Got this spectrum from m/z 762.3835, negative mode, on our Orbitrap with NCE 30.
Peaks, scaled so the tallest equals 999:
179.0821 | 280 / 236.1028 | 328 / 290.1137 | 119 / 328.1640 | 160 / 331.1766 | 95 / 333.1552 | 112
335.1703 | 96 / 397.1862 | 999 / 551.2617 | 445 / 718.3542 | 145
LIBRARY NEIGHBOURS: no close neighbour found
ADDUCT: [M-H]-
FORMULA: C39H53N7O9
CLASS: Organic acids and derivatives > Carboxylic acids and derivatives > Amino acids, peptides, and analogues
GROUPS: lactam, phenol, alcohol, benzene ring, pyrrolidine
SMILES: CCC(C)C1NC(=O)C2CCCN2C(=O)C(C(C)C)NC(=O)c2ccccc2NC(=O)C(Cc2ccc(O)cc2)NC(=O)C(C)NC(=O)C(C(C)O)NC1=O
